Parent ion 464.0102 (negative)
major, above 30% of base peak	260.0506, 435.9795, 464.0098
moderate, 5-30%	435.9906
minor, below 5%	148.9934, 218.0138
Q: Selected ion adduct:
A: [M-H]-
Q: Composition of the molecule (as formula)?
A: C19H20BrN3O2S2
Q: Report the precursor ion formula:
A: C19H19BrN3O2S2-
Q: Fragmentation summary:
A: 435.9906 C18H17BrN2O2S2-; 435.9795 C17H15BrN3O2S2-; 260.0506 C12H10N3O2S-
Q: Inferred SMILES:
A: O=C1CCSc2ccc(C(=O)N3CCN(Cc4ccc(Br)s4)CC3)cc2N1
Q: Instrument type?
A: Bruker timsTOF Pro 2
Q: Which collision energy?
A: stepped 20/40/60 eV
Q: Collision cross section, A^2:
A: 215.8
